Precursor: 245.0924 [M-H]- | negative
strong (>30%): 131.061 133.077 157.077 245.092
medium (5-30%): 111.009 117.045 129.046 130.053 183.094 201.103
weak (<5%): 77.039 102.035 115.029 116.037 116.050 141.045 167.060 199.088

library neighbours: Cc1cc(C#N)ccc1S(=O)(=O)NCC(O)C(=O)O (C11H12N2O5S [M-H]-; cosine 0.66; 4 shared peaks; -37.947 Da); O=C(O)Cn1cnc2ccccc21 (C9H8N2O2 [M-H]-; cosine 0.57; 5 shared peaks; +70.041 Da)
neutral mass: 246.1004
candidate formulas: C8H15ClN6O (+0.4 ppm), C10H18ClF3O (-0.6 ppm), C13H14N2O3 (-3.1 ppm), C5H16ClFN6O2 (-4.3 ppm); 15 CHNOPSFCl formulas within 10 ppm
formula: C13H14N2O3
precursor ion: C13H13N2O3-
groups: carboxylic acid, amide, aniline nitrogen, benzene ring
smiles: O=C(O)C1CC1C(=O)N1CCNc2ccccc21
instrument: Bruker timsTOF Pro 2
collision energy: stepped 20/40/60 eV
ccs: 170.8
